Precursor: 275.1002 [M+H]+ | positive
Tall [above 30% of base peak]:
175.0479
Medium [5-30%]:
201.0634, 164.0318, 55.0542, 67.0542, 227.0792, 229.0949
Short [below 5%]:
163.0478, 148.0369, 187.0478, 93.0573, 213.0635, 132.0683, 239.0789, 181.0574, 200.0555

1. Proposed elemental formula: C12H13F3N2O2
2. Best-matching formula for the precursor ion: C12H14F3N2O2+
3. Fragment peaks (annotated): 229.0949 C11H12F3N2+; 227.0792 C11H10F3N2+; 201.0634 C9H8F3N2+; 175.0479 C7H6F3N2+; 163.0478 C6H6F3N2+; 148.0369 C6H5F3N+; 67.0542 C5H7+; 55.0542 C4H7+
4. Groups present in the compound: carboxylic acid, pyridine, piperidine, trifluoromethyl
5. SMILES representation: O=C(O)C1CCN(c2ccc(C(F)(F)F)cn2)CC1
6. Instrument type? Orbitrap ID-X
7. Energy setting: NCE 60%
